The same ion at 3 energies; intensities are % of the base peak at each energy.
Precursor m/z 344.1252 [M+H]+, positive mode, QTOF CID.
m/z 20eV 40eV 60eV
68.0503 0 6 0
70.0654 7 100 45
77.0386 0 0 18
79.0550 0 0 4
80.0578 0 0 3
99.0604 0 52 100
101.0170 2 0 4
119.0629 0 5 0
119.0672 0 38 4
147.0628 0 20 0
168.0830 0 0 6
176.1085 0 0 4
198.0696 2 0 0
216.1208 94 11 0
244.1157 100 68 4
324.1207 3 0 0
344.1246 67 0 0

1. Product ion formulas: 119.0672 C6H9F2+, 99.0604 C6H8F+, 77.0386 C6H5+, 70.0654 C4H8N+
2. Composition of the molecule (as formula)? C15H19F2N3O2S
3. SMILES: O=C(Nc1nccs1)C1CCCN1C(=O)C1CCC(F)(F)CC1
4. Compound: 1-(4,4-difluorocyclohexanecarbonyl)-N-(1,3-thiazol-2-yl)pyrrolidine-2-carboxamide
